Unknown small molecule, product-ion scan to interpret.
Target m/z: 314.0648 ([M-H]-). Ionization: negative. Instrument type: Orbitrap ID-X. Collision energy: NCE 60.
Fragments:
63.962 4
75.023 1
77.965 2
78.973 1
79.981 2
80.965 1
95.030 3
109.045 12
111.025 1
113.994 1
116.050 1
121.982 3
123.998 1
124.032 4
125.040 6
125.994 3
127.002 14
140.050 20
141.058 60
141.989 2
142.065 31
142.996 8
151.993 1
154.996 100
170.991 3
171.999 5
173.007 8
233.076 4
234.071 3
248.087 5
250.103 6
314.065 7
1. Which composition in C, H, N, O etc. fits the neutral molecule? C17H14FNO2S
2. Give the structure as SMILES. Cc1cc(F)ccc1S(=O)(=O)Nc1cccc2ccccc12
